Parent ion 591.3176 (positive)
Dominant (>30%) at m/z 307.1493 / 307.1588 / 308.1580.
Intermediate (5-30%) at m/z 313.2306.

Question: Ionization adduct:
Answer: [2M+Na]+
Question: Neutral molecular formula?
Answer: C16H20N4O
Question: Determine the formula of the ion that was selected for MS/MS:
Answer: C32H40N8NaO2+
Question: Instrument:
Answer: Bruker timsTOF Pro 2
Question: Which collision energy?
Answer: 60 eV
Question: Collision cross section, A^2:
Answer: 243.1
